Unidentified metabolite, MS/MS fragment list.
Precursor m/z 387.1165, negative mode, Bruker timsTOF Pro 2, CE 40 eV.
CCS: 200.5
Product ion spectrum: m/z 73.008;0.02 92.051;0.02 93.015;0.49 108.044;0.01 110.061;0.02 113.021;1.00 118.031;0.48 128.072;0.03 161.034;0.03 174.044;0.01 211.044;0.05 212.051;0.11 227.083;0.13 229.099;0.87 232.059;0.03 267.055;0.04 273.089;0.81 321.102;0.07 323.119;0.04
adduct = [M-H]-
precursor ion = C20H17F2N2O4-
formula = C20H18F2N2O4
rdbe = 12
smiles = O=C(Nc1ccc(C(=O)N2CCC(C(=O)O)CC2)cc1)c1cc(F)ccc1F
